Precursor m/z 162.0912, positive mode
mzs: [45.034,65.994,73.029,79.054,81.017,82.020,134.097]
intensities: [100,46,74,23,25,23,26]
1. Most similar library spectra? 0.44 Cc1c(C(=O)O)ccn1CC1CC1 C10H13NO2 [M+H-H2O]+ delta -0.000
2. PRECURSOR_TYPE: [M+H-2H2O]+
3. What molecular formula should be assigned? C10H15NO3
4. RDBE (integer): 4
5. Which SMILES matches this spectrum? CC(C)(C)c1cnc(CCC(=O)O)o1
6. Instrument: Orbitrap ID-X
7. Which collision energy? 60% (normalized)
